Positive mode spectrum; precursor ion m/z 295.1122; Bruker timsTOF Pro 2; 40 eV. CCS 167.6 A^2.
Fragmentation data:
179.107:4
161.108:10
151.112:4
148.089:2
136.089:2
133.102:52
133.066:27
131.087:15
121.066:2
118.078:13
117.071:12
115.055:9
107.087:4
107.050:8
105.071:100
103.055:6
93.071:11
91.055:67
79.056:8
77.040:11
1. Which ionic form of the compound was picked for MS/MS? [M+H]+
2. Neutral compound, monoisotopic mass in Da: 294.1038
3. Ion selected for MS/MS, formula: C14H19N2O3S+
4. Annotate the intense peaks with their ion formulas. 133.102 C10H13+; 131.087 C10H11+; 91.055 C7H7+
5. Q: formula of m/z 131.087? C10H11+
6. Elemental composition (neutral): C14H18N2O3S
7. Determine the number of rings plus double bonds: 7
8. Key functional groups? methoxy, benzene ring, pyrazole
9. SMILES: COc1ccc(S(=O)(=O)n2cccn2)cc1C(C)(C)C
